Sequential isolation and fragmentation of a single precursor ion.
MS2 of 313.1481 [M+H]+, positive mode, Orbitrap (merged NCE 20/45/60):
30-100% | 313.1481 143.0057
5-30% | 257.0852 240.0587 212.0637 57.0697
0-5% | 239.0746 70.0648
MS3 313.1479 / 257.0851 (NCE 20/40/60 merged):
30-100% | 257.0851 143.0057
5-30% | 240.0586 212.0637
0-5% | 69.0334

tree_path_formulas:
C16H23ClFN2O+, minus C4H8 gives C12H15ClFN2O+
- State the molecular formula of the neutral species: C16H22ClFN2O
- What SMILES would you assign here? C(=O)(NC(C)(C)C)C1CCN(Cc2c(F)cccc2Cl)C1
